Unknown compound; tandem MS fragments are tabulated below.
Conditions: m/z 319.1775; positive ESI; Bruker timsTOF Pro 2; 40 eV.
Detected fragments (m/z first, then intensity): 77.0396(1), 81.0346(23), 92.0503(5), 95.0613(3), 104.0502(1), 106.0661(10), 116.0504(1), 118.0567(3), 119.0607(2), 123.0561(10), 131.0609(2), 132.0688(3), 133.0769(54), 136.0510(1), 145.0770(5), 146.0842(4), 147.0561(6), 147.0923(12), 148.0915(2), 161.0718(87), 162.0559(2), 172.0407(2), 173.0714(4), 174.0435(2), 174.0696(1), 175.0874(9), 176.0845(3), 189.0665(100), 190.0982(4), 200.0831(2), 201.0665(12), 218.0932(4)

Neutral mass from [M+H]+: 319.1775 - 1.0073 = 318.1702 Da.
Mass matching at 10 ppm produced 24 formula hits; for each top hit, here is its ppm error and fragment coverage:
C16H22N4O3 +3.2 ppm, 98%
C11H23ClN8O +5.9 ppm, 47%
C9H19FN10O2 +8.1 ppm, 71%
C21H22N2O -9.4 ppm, 64%
Of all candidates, C16H22N4O3 explains the product ions best (+3.2 ppm, RDBE 8).
Here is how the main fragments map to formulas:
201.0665 C11H9N2O2+, loss of C5H14N2O
189.0665 C10H9N2O2+, loss of C6H14N2O
161.0718 C9H9N2O+, loss of C7H14N2O2
147.0923 C9H11N2+, loss of C7H12N2O3
133.0769 C8H9N2+, loss of C8H14N2O3
123.0561 C6H7N2O+, loss of C10H16N2O2
81.0346 C5H5O+, loss of C11H18N4O2
Fragment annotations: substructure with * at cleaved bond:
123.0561 *Cc1cn(C)nc1C(*)=O
81.0346 *Cc1ccoc1
The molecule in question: N-[(furan-3-yl)methyl]-4-[(3-methoxypyrrolidin-1-yl)methyl]-1-methyl-1H-pyrazole-3-carboxamide (C16H22N4O3), SMILES C1C(OC)CCN1Cc1cn(C)nc1C(=O)NCc1ccoc1.
